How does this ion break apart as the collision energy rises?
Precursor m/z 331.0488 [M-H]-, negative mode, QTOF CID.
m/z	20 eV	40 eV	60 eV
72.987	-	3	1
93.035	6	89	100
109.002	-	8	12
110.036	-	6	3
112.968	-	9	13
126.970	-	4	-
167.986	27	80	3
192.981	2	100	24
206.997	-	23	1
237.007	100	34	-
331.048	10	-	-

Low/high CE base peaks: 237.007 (C6H4F3N4OS-) / 93.035 (C6H5O-).
fragments	237.007 C6H4F3N4OS-, 206.997 C5H2F3N4S-, 192.981 C4F3N4S-, 167.986 C3HF3N3S-, 93.035 C6H5O-
formula	C12H11F3N4O2S
smiles	FC(F)(F)c1nnc(NC(=O)NCCOc2ccccc2)s1
